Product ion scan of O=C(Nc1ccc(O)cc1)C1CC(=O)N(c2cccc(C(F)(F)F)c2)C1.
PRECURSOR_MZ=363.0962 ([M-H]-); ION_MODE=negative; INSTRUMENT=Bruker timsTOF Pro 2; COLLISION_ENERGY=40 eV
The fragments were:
{"mz": [106.027,107.039,119.049,134.025,144.044,144.047,147.044,147.046,148.040,160.038,162.056,174.055,190.050,202.051,228.060],
 "intensity": [4,6,6,63,3,4,3,2,6,46,100,2,99,19,2],
 "ann": ["","","","C7H4NO2-","C9H6NO-","","C7H6F3-","","C8H6NO2-","C7H5F3N-","C9H8NO2-","C10H8NO2-","C10H8NO3-","C11H8NO3-",""]}
